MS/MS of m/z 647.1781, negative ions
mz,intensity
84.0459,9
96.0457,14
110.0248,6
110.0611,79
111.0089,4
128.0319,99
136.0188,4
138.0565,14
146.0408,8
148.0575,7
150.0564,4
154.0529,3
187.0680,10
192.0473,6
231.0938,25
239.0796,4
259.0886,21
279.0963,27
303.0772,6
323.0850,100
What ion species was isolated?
[2M-H]-
Give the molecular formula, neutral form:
C15H14F2N2O4
Identify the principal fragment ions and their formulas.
323.0850 C15H13F2N2O4-; 259.0886 C14H12FN2O2-; 231.0938 C13H12FN2O-; 187.0680 C11H8FN2-; 138.0565 C7H8NO2-; 128.0319 C6H4F2N-; 110.0611 C6H8NO-; 96.0457 C5H6NO-
Structure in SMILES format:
O=C(O)C1CC1C(=O)NC1CCN(c2c(F)cccc2F)C1=O
Proposed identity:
2-{[1-(2,6-difluorophenyl)-2-oxopyrrolidin-3-yl]carbamoyl}cyclopropane-1-carboxylic acid
Which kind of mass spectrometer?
Bruker timsTOF Pro 2
Energy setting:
60 eV
CCS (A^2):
239.5
